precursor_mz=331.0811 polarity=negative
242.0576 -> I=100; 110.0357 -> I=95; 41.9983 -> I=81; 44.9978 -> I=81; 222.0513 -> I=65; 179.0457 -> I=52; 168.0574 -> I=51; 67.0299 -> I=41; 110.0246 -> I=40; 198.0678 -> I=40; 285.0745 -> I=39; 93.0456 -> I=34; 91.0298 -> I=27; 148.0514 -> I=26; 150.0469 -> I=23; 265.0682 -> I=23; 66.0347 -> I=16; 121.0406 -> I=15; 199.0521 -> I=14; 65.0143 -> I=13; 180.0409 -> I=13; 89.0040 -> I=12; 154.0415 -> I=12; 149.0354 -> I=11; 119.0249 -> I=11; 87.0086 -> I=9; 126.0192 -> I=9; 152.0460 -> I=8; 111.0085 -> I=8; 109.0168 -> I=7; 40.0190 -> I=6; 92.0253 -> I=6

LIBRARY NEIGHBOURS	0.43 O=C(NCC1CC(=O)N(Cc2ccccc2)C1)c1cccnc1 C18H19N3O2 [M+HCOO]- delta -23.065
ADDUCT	[M+HCOO]-
FORMULA	C9H11FN6O4
SMILES	[N-]=[N+]=NC1(CO)OC(n2ccc(N)nc2=O)C(F)C1O
NAME	Azvudine
INSTRUMENT	Orbitrap ID-X, MSn scans merged into one pseudo-MS2
COLLISION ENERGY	NCE 15/20/40/60 merged
